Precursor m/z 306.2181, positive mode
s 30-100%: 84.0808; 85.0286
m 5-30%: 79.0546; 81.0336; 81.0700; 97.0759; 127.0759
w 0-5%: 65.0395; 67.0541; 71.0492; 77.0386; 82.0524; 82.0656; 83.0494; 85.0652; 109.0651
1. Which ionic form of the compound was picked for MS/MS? [M+H]+
2. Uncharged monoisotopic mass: 305.2103
3. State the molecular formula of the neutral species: C17H27N3O2
4. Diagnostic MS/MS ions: 84.0808 = tetrahydropyridinium (piperidine type)
5. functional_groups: amide, piperidine, imidazole
6. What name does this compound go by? 1-[3-(2-ethyl-1H-imidazol-1-yl)piperidin-1-yl]-3-(oxolan-2-yl)propan-1-one
7. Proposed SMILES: CCc1nccn1C1CCCN(C(=O)CCC2CCCO2)C1
8. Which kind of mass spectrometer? Bruker timsTOF Pro 2
9. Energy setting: 60 eV
10. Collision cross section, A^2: 173.5
